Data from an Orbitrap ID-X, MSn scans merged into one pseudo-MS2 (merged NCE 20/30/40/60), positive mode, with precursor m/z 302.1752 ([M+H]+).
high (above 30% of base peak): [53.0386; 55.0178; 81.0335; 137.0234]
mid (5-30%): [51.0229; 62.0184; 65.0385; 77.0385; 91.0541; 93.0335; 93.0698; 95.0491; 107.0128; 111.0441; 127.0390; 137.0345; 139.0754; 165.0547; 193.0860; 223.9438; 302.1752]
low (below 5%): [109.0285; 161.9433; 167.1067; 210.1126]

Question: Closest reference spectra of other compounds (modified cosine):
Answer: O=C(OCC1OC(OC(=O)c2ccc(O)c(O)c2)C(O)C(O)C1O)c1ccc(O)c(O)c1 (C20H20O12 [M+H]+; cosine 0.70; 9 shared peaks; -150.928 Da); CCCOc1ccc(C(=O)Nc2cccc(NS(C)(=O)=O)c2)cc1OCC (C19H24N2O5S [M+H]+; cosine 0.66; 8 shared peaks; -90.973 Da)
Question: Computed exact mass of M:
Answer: 301.1678
Question: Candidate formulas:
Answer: C9H25FN5O3P (+0.1 ppm), C18H23NO3 (+0.4 ppm), C8H21F2N7O3 (+1.8 ppm); 11 CHNOPSFCl formulas within 5 ppm
Question: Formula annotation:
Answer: C18H23NO3
Question: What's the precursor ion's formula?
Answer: C18H24NO3+
Question: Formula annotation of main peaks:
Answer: 81.0335 C5H5O+; 53.0386 C4H5+; 51.0229 C4H3+
Question: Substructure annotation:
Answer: amide; benzene ring; pyrrolidine
Question: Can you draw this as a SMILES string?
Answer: C1CC2C=CCC1N2C(=O)c1ccc(OCC)c(OCC)c1
